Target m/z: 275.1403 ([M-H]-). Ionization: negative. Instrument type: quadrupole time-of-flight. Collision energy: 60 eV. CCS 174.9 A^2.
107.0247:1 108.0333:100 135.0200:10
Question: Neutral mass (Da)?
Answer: 276.1474
Question: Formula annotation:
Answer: C15H20N2O3
Question: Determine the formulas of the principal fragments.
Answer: 135.0200 C6H3N2O2-, 108.0333 C5H4N2O-
Question: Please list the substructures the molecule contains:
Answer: amide, alcohol, pyridine
Question: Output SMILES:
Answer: O=C(Nc1ccc(OC2CCCC2)nc1)C(O)C1CC1
